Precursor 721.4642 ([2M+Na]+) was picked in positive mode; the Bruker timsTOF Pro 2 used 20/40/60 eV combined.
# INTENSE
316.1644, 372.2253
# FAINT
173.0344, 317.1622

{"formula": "C19H31N3O3", "fragments": "372.2253 C19H31N3NaO3+; 316.1644 C15H23N3NaO3+; 173.0344 C9H5N2O2+", "smiles": "COCC1CCCN(C(=O)NCc2cccc(OC(C)(C)C)n2)CC1"}
